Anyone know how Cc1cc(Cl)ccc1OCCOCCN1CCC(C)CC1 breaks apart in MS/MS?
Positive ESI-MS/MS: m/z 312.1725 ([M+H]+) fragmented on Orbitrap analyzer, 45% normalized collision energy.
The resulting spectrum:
- large [30-100%]: 126.127 [C8H16N+] 84.080 [C5H10N+]
- medium [5-30%]: 58.065 [C3H8N+] 112.112 [C7H14N+] 98.096 [C6H12N+] 312.172 [C17H27ClNO2+] 69.070 [C5H9+] 146.096 [C10H12N+]
- small [0-5%]: 56.049 [C3H6N+] 55.054 [C4H7+]
